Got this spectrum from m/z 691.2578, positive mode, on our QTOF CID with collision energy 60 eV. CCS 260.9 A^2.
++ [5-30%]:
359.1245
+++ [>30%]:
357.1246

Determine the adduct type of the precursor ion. [2M+Na]+
Provide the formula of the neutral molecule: C17H22N2O3S
Annotate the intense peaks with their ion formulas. 357.1246 C17H22N2NaO3S+
rdbe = 8
SMILES: CC(C)(CNC(=O)c1cc2ccccc2o1)N1CCS(=O)CC1
